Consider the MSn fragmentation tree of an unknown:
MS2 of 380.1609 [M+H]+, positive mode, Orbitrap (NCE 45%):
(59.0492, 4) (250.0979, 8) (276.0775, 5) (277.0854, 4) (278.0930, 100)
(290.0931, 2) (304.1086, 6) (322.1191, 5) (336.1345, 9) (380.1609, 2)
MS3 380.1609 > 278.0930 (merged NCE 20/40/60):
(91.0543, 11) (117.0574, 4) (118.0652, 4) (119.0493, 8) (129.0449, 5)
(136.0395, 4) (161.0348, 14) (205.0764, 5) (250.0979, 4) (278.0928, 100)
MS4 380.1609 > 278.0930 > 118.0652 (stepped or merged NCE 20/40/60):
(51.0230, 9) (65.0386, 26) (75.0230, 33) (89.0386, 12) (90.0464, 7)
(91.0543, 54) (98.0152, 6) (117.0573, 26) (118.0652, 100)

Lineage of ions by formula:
C21H22N3O4+ -(C5H10O2)-> C16H12N3O2+ -(C8H4N2O2)-> C8H8N+
Neutral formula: C21H21N3O4. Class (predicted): Organoheterocyclic compounds > Diazanaphthalenes > Benzodiazines. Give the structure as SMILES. C#Cc1cccc(Nc2ncnc3cc(OCCOC)c(OCCO)cc23)c1.
